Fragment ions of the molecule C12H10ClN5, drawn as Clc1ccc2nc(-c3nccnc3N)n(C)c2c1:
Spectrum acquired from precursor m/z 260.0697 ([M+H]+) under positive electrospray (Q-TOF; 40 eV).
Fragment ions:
- major (over 30%): 260.070 / 233.059 / 204.033 / 167.038
- moderate (5 to 30%): 245.047 / 243.044 / 231.044 / 218.036 / 206.048 / 198.090 / 197.083 / 192.033 / 191.026 / 179.037 / 165.022 / 152.014 / 126.011 / 94.041
